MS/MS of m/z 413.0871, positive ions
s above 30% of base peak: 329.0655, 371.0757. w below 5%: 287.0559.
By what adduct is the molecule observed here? [M+H]+. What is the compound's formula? C21H16O9. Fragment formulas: 371.0757 C19H15O8+; 329.0655 C17H13O7+. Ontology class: Phenylpropanoids and polyketides > Flavonoids. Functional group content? ester; phenol; benzene ring. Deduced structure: CC(=O)Oc1ccc(-c2oc3cc(OC(C)=O)cc(O)c3c(=O)c2OC(C)=O)cc1. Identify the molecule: 3,7,4'-Tri-O-Acetyl Kaempferol. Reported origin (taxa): Tetrapanax papyrifer. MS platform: Orbitrap ID-X. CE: 20% (normalized).
